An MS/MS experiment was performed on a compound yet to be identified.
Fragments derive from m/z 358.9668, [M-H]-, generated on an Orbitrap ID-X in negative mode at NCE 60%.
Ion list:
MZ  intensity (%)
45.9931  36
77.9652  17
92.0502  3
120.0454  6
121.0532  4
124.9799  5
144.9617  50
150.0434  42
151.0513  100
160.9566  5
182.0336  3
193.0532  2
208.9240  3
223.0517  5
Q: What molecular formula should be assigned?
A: C13H10Cl2N2O4S
Q: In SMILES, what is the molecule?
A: Cc1cc([N+](=O)[O-])ccc1NS(=O)(=O)c1cc(Cl)ccc1Cl
